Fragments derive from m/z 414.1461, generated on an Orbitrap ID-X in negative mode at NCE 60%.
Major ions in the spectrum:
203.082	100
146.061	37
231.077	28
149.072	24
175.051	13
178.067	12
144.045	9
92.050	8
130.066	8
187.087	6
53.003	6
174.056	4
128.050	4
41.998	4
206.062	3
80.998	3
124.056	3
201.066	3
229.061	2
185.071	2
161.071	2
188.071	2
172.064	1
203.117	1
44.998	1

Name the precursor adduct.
[M+HCOO]-
What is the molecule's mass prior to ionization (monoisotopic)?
369.1489
Precursor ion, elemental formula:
C21H21FN3O5-
Annotate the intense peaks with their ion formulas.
231.077 C12H11N2O3-; 203.082 C11H11N2O2-; 146.061 C9H8NO-
Composition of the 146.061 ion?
C9H8NO-
Proposed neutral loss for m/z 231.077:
C9H10FNO2
Chemical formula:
C20H20FN3O3
Calculate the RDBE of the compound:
12
Q: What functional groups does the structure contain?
amide; lactam; benzene ring; aryl fluoride
Putative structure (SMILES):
c1(NC(=O)C2CC(=O)N(c3ccc(F)c(C)c3)C2)cccc(C(=O)NC)c1
